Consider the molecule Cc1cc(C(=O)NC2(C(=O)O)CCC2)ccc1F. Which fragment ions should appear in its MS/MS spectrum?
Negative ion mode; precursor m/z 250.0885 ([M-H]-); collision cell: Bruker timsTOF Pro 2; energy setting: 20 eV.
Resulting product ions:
mz	abundance (%)	ion
109.046	10	C7H6F-
151.056	3
163.044	6	C9H6FNO-
178.067	93	C10H9FNO-
206.099	28	C12H13FNO-
222.058	32	C11H9FNO3-
250.089	100	C13H13FNO3-
